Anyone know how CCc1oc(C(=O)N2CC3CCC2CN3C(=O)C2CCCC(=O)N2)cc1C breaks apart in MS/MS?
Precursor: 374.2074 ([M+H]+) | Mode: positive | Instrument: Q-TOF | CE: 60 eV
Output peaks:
70.065	6
79.054	7
81.070	6
96.081	6
98.060	28
122.036	3
137.060	100
139.087	25
